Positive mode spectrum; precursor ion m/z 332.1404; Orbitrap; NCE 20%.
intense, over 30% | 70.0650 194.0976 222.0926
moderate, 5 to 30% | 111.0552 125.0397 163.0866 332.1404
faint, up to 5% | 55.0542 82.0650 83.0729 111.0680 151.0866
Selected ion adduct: [M+H]+
Neutral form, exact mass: 331.1332
PRECURSOR_FORMULA: C17H19FN3O3+
What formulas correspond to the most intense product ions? 222.0926 C12H13FNO2+, 194.0976 C11H13FNO+, 70.0650 C4H8N+
Fragment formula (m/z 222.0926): C12H13FNO2+
Precursor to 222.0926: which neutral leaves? C5H6N2O
Which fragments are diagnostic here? 70.0650 = pyrrolinium (proline/pyrrolidine immonium)
So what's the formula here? C17H18FN3O3
Groups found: amide, benzene ring, pyrrolidine, aryl fluoride
SMILES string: Cc1ccc(OC2CCN(C(=O)COc3ccccc3F)C2)nn1
